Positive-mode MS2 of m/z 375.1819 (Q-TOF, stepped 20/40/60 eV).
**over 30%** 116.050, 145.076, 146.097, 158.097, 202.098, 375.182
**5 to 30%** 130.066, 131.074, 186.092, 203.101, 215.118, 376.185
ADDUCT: [M+H]+
CANDIDATE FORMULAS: C16H27ClF4N2O (-0.5 ppm), C22H22N4O2 (+0.9 ppm), C19H28F2O3S (+5.1 ppm), C15H27FN6S2 (+6.3 ppm); 81 CHNOPSFCl formulas within 10 ppm
FORMULA: C22H22N4O2
FRAGMENTS: 202.098 C11H12N3O+, 158.097 C11H12N+, 146.097 C10H12N+, 145.076 C9H9N2+, 116.050 C8H6N+
SMILES: N#Cc1cccc(CNC(=O)CN2CC(=O)Nc3cccc4c3C2CCC4)c1
